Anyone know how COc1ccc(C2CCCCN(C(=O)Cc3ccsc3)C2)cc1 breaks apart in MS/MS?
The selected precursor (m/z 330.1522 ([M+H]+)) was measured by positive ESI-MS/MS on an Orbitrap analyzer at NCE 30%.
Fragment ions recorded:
81.070:10 97.010:13 98.096:18 121.065:84 125.005:5 126.037:9 154.032:9 189.127:16 206.154:100 222.095:17 232.133:4 330.152:33
